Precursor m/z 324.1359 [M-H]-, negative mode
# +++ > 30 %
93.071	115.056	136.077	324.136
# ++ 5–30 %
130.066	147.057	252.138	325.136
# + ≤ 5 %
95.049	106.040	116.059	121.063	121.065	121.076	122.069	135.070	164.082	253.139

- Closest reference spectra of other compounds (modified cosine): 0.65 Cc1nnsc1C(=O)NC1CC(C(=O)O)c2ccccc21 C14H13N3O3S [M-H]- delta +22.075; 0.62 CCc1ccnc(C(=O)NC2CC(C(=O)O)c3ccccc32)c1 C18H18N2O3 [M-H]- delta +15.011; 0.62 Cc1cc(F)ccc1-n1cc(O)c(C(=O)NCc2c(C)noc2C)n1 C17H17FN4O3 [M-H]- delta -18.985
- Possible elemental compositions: C18H19N3O3 (+1.6 ppm), C14H25ClFNO4 (-7.5 ppm), C13H17F2N7O (-9.5 ppm); 38 CHNOPSFCl formulas within 10 ppm
- Empirical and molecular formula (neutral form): C18H19N3O3
- Top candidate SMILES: C#CCCC1(CCC(=O)NC2CC(C(=O)O)c3ccccc32)N=N1
- Instrument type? Bruker timsTOF Pro 2
- Collision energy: 20 eV
- CCS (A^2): 174.2
